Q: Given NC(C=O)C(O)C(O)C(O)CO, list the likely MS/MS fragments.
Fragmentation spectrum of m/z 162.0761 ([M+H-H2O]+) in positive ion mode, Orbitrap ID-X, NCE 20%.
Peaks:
(44.0493 112) <C2H6N+>
(56.0492 78) <C3H6N+>
(60.0441 438) <C2H6NO+>
(69.0331 69) <C4H5O+>
(72.0440 1000) <C3H6NO+>
(84.0440 388) <C4H6NO+>
(85.0280 242) <C4H5O2+>
(98.0597 85) <C5H8NO+>
(114.0547 58) <C5H8NO2+>
(126.0546 97) <C6H8NO2+>
(144.0653 143) <C6H10NO3+>
(162.0760 324) <C6H12NO4+>
